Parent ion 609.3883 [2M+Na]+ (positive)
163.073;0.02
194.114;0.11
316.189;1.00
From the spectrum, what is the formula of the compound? C17H27NO3
Determine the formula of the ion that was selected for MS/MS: C34H54N2NaO6+
Proposed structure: O=C(NC(CC1CCCCC1)C(=O)O)C1CCC2CC2C1
Compound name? 2-({bicyclo[4.1.0]heptan-3-yl}formamido)-3-cyclohexylpropanoic acid
Which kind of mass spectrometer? Bruker timsTOF Pro 2
Collision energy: 60 eV
CCS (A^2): 263.5
